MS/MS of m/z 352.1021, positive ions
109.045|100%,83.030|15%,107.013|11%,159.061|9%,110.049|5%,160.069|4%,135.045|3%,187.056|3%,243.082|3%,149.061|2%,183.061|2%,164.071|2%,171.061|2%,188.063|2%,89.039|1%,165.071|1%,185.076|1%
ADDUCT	[M+H]+
CANDIDATE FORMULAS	C17H18FNO4S (+2.2 ppm), C12H13N7O6 (+6.0 ppm), C7H20Cl2FN9S (+7.1 ppm); 95 CHNOPSFCl formulas within 10 ppm
FORMULA	C17H18FNO4S
FRAGMENTS	109.045 C7H6F+
SMILES	CCN(Cc1cccc(F)c1)S(=O)(=O)c1ccc2c(c1)OCCO2
NAME	N-ethyl-N-[(3-fluorophenyl)methyl]-2,3-dihydro-1,4-benzodioxine-6-sulfonamide
INSTRUMENT	Bruker timsTOF Pro 2
COLLISION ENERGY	60 eV
CCS	173.8
